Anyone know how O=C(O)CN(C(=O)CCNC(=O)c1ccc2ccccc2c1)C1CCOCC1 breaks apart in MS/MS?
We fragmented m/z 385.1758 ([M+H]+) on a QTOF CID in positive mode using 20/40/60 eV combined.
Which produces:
+++, >30%: 127.054 [C10H7+] / 155.049 [C11H7O+] / 226.087 [C14H12NO2+]
++, 5-30%: 160.097 [C7H14NO3+] / 385.177 [C21H25N2O5+]
+, <5%: 196.098 [C10H14NO3+]
Ion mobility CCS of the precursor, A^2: 198.8
